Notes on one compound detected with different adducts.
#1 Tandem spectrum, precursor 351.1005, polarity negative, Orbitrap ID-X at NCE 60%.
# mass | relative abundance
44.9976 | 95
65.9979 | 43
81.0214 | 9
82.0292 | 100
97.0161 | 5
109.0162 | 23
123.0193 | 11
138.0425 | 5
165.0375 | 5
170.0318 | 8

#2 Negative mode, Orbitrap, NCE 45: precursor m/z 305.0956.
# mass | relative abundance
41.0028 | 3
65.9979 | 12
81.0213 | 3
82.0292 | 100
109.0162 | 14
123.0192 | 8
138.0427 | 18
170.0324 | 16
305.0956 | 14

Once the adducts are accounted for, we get 306.1023 from 351.1005 as [M+HCOO]-, 306.1029 from 305.0956 as [M-H]-.
Question: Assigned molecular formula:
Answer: C15H18N2O3S
Question: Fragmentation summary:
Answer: from the [M-H]- precursor, 138.0427 C6H6N2O2-, 123.0192 C5H3N2O2-, 109.0162 C5H3NO2-, 82.0292 C4H4NO-, 65.9979 C3NO-
Question: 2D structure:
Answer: s1cccc1C1(CNC(=O)c2cnoc2C)CCOCC1
